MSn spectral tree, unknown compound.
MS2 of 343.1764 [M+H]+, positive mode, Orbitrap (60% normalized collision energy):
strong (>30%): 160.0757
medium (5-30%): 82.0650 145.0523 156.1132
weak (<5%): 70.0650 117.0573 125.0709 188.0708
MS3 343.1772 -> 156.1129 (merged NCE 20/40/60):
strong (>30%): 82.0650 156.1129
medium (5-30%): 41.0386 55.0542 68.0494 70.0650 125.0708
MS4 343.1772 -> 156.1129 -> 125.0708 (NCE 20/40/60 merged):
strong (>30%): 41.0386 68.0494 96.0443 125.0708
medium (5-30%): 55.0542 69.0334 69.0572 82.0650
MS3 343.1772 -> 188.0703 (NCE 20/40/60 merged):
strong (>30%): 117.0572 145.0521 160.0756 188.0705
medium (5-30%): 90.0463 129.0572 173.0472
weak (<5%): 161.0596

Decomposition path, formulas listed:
C18H23N4O3+ -(C11H9NO2)-> C7H14N3O+ -(CH5N)-> C6H9N2O+
C18H23N4O3+ -(C7H13N3O)-> C11H10NO2+
1. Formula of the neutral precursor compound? C18H22N4O3
2. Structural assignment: C1CN(C(=O)Cc2c[nH]c3ccc(OC)cc23)CC2NC(=O)N(C)C12
3. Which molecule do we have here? (3aR,7aS)-5-[2-(5-methoxy-1H-indol-3-yl)acetyl]-1-methyl-octahydro-1H-imidazo[4,5-c]pyridin-2-one
